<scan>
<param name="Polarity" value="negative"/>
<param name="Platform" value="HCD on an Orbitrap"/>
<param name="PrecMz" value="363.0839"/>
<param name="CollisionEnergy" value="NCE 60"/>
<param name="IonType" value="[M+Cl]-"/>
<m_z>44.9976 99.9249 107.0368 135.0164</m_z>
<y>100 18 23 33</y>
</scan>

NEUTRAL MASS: 328.1147
FORMULA: C14H15F3N4O2
SMILES: COc1cccc(NC(=O)NCCn2ccc(C(F)(F)F)n2)c1
